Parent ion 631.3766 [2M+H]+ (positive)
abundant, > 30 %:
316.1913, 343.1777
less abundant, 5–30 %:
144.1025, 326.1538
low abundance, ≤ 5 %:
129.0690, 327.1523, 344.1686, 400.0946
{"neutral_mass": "315.1834", "formula": "C19H25NO3", "fragments": "316.1913 C19H26NO3+; 144.1025 C7H14NO2+; 129.0690 C10H9+", "smiles": "CC1CN(C(=O)CC2CCc3ccccc3C2)CCC1C(=O)O", "instrument": "Bruker timsTOF Pro 2", "collision_energy": "stepped 20/40/60 eV", "ccs": "249.9"}
